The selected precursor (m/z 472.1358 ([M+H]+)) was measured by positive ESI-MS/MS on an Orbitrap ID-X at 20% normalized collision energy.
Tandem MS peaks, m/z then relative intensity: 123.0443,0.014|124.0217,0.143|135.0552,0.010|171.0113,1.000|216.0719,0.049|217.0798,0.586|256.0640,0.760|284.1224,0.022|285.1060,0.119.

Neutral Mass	471.1286
Fragments	285.1060 C16H17N2OS+, 256.0640 C11H14NO4S+, 217.0798 C12H13N2S+, 171.0113 C7H7O3S+, 124.0217 C6H6NS+
Formula	C23H25N3O4S2
Name	BI-6C9
Smiles	COc1ccc(S(=O)(=O)NCCCC(=O)Nc2ccc(Sc3ccc(N)cc3)cc2)cc1
